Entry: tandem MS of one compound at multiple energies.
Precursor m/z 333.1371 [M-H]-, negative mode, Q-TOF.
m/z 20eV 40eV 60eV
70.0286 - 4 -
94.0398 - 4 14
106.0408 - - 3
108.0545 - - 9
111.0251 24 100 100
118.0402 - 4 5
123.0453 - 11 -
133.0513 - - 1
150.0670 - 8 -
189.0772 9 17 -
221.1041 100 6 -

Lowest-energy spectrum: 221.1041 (C10H13N4O2-) on top. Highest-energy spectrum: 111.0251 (C6H4FO-) on top.
- Peak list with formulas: 221.1041 C10H13N4O2-; 189.0772 C9H9N4O-; 123.0453 C7H7O2-; 111.0251 C6H4FO-; 94.0398 C4H4N3-
- Elemental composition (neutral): C16H19FN4O3
- Enter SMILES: c1(F)ccc(OCCC(=O)N2CC(OC)CC2c2ncn[nH]2)cc1
